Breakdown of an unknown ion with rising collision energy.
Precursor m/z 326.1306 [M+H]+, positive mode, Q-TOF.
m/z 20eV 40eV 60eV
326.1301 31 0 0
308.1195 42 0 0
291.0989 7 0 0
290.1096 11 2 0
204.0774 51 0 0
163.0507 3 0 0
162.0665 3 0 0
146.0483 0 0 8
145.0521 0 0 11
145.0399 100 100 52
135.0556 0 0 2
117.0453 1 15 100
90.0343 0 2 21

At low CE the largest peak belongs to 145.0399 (C8H5N2O+); by high CE, 117.0453 (C7H5N2+) is largest.
Annotated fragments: 308.1195 C18H15FN3O+; 290.1096 C18H13FN3+; 204.0774 C10H10N3O2+; 145.0521 C9H7NO+; 145.0399 C8H5N2O+; 117.0453 C7H5N2+
Formula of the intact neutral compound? C18H16FN3O2
Annotated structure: O=C(c1cccc2[nH]cnc12)N1CC(O)CC1c1cccc(F)c1
